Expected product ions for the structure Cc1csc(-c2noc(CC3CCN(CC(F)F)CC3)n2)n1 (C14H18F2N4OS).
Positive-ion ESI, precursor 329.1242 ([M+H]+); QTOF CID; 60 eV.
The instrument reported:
(146.0779,100) "C7H10F2N+" | (92.0310,26) "C3H4F2N+" | (144.0623,23) | (80.0500,20) | (126.0717,19) "C7H9FN+" | (95.0732,14) | (94.0656,14) "C6H8N+" | (140.0279,12) "C5H6N3S+" | (106.0658,11) | (113.0172,9) | (125.0172,8) | (98.0405,7) "C5H5FN+" | (79.0546,7) "C6H7+" | (111.0482,6) | (65.0205,5) "C2H3F2+" | (93.0577,5) | (77.0392,5) | (108.0624,4) "C4H8F2N+" | (94.0463,4) "C3H6F2N+" | (83.0497,4)
CCS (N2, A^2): 167.3
